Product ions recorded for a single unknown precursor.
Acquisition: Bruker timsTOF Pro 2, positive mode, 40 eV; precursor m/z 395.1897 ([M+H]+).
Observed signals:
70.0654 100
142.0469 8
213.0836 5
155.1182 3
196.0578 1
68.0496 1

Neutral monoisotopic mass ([M+H]+): 395.1897 - 1.0073 = 394.1824 Da
Mass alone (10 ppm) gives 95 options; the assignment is C19H24F2N4O3, error +2.0 ppm, RDBE 9.
Formulas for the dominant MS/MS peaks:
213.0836 C10H11F2N2O+, loss of C9H14N2O2
155.1182 C8H15N2O+, loss of C11H10F2N2O2
142.0469 C7H6F2N+, loss of C12H19N3O3
70.0654 C4H8N+, loss of C15H17F2N3O3; pyrrolinium (proline/pyrrolidine immonium)
Product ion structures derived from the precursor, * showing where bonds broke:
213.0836 *NC1CCN(c2c(F)cccc2F)C1=O
155.1182 *C1CCCN1C(=O)NC(C)C
142.0469 *CN(*)c1c(F)cccc1F
70.0654 *C1CCCN1*
Final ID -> CC(C)NC(=O)N1CCCC1C(=O)NC1CCN(c2c(F)cccc2F)C1=O | C19H24F2N4O3
